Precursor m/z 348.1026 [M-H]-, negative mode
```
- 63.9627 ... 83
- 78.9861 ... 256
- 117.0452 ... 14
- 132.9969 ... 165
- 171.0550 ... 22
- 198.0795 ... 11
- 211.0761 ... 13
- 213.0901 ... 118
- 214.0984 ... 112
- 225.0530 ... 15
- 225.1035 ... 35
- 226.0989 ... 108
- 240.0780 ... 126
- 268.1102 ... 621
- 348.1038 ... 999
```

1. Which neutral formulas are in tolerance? C16H19N3O4S (+0.7 ppm), C10H20N7O3PS (+3.7 ppm), C11H19F4N3O3S (+4.4 ppm), C14H16FN7OS (-6.4 ppm), C11H17F2N7O2S (-9.7 ppm); 83 CHNOPSFCl formulas within 10 ppm
2. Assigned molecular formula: C16H19N3O4S
3. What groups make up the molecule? amide; sulfone; benzene ring; pyrimidine
4. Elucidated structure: CCc1cc(=O)[nH]c(-c2cccc(NC(=O)CCS(C)(=O)=O)c2)n1
5. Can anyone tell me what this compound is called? N-[3-(4-ethyl-6-oxo-1,6-dihydropyrimidin-2-yl)phenyl]-3-methanesulfonylpropanamide
6. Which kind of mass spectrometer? Bruker timsTOF Pro 2
7. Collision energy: stepped 20/40/60 eV
8. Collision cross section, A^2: 180.6
